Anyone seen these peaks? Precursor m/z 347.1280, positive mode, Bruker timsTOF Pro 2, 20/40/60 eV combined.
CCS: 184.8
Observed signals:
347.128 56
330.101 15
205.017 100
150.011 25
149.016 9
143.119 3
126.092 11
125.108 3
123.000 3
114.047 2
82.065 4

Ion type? [M+H]+. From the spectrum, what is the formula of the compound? C17H19ClN4O2. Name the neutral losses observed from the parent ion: H3N (ammonia) to 330.101. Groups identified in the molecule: amide, benzene ring, piperidine, pyrazole, aryl chloride. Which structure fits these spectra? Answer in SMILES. NC(=O)CC1CCN(C(=O)c2cc(-c3ccccc3Cl)[nH]n2)CC1.
